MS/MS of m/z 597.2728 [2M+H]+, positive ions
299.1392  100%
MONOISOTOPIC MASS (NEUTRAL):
298.1317
Which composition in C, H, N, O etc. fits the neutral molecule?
C17H18N2O3
Instrument:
Bruker timsTOF Pro 2
Collision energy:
20 eV
Collision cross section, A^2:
236.4
